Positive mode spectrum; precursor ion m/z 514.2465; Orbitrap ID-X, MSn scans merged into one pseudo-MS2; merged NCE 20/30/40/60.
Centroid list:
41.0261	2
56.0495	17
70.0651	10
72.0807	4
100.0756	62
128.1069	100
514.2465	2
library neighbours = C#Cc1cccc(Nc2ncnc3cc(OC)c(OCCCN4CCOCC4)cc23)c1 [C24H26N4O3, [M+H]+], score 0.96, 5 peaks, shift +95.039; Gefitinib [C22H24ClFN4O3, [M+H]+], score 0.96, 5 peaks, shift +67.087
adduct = [M+H]+
formula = C29H31N5O4
fragments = 128.1069 C7H14NO+, 100.0756 C5H10NO+, 56.0495 C3H6N+
smiles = COc1cc2c(Nc3ccc(NC(=O)c4ccccc4)cc3)ncnc2cc1OCCCN1CCOCC1
